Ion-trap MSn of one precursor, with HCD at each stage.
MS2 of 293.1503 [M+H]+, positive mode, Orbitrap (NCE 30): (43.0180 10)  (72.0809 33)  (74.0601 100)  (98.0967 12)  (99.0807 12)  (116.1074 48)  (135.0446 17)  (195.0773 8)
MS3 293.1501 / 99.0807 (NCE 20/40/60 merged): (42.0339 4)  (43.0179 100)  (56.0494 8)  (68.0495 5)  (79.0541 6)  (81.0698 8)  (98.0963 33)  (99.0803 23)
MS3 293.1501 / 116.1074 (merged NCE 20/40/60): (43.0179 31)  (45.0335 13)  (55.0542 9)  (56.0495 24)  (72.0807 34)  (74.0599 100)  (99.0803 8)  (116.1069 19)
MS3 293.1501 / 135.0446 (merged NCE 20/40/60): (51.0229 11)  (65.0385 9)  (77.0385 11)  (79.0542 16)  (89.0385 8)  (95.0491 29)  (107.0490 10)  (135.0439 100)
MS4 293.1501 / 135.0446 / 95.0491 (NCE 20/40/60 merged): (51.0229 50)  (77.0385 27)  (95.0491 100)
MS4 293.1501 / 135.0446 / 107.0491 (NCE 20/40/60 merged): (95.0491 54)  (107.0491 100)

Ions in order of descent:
C15H21N2O4+, minus C9H10N2O3 gives C6H11O+
C15H21N2O4+, minus C9H7NO3 gives C6H14NO+
C15H21N2O4+, minus C7H14N2O2 gives C8H7O2+, minus C2O gives C6H7O+
C15H21N2O4+, minus C7H14N2O2 gives C8H7O2+, minus CO gives C7H7O+
Formula	C15H20N2O4
Smiles	C1(C)OC(C)CC1NC(=O)NCc1cccc(C(=O)O)c1
